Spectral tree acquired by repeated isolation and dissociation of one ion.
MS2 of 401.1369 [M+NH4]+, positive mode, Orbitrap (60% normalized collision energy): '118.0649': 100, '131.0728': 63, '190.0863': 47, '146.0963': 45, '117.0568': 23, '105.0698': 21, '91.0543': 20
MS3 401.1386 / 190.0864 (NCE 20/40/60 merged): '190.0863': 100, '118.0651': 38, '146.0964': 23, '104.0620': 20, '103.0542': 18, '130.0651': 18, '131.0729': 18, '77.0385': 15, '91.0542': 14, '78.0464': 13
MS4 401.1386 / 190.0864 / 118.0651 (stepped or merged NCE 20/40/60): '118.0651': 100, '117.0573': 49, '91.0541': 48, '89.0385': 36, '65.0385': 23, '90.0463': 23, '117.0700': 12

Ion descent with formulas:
C20H22ClN4O3+, minus C9H10ClN3O gives C11H12NO2+, minus C3H4O2 gives C8H8N+
- Molecular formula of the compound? C20H18ClN3O3
- Please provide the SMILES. CC(NC(=O)c1cc2cc(Cl)ccc2[nH]1)c1cccc(N2CCOC2=O)c1
